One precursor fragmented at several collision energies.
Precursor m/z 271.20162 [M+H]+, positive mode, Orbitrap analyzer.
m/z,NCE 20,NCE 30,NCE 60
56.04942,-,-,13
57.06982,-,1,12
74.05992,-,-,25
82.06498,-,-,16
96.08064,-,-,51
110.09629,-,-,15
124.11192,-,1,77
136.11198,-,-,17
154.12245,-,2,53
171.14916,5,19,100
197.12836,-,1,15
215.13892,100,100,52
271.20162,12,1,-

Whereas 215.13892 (C10H19N2O3+) is the most intense fragment under gentle conditions, 171.14916 (C9H19N2O+) prevails under harsh ones.
Q: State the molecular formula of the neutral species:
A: C14H26N2O3
Q: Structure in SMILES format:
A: CC1OCC2(CCNCC2)C1NC(=O)OC(C)(C)C
